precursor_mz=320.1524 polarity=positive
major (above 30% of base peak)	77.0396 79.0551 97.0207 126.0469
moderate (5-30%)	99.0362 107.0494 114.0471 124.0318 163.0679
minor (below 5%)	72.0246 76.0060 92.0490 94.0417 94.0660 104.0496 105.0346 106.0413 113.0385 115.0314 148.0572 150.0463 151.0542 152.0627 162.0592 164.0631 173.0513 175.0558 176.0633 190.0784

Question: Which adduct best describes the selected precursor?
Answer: [M+H]+
Question: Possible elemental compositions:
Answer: C9H24Cl2FN7 (-1.0 ppm), C15H18FN5O2 (+2.1 ppm), C12H22FN5O2S (-8.5 ppm); 34 CHNOPSFCl formulas within 10 ppm
Question: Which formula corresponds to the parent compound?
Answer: C15H18FN5O2
Question: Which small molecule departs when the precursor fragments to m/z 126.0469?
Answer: C10H14N2O2
Question: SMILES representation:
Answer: OC1CC(c2nc(C3CC3)no2)CC1CNc1ncc(F)cn1
Question: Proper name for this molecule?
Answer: (1R,2R,4S)-4-(3-cyclopropyl-1,2,4-oxadiazol-5-yl)-2-{[(5-fluoropyrimidin-2-yl)amino]methyl}cyclopentan-1-ol
Question: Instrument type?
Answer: Bruker timsTOF Pro 2
Question: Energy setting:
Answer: 60 eV
Question: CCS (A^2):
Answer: 180.6
